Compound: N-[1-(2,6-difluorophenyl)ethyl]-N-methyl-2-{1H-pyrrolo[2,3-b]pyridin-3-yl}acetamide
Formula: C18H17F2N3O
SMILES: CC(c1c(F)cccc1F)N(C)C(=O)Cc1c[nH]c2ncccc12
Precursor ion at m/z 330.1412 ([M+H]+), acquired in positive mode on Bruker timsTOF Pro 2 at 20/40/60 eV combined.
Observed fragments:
101.040 33
104.051 33
121.046 27
131.062 587
141.052 65 C8H7F2+
159.056 92 C9H7N2O+
190.099 45 C10H12N3O+
330.143 999 C18H18F2N3O+
CCS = 180.2
